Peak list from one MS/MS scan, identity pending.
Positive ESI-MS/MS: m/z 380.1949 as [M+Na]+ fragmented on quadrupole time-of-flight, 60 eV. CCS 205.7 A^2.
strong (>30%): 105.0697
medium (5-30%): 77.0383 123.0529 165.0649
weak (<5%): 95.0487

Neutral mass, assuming [M+Na]+: 380.1949 - 22.9892 = 357.2057 Da.
Considering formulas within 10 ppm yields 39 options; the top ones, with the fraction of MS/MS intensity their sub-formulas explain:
C13H27N9OS -0.7 ppm, 100%
C20H27N3O3 +1.2 ppm, 100%
C17H28FN3O4 -2.0 ppm, 100%
C16H23N9O +8.7 ppm, 100%
Equally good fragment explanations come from C20H27N3O3 and C16H23N9O. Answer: C20H27N3O3, with +1.2 ppm error and RDBE 9.
Peak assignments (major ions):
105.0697 C8H9+, loss of C12H18N3NaO3
95.0487 C6H7O+, loss of C14H20N3NaO2
77.0383 C6H5+, loss of C14H22N3NaO3; phenyl
Fragments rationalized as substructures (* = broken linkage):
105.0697 *Cc1ccc(C)cc1
77.0383 *c1ccc(*)cc1
Our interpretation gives propan-2-yl 3-({3,5-dimethyl-1-[(4-methylphenyl)methyl]-1H-pyrazol-4-yl}formamido)propanoate (C20H27N3O3): Cc1ccc(Cn2nc(C)c(C(=O)NCCC(=O)OC(C)C)c2C)cc1
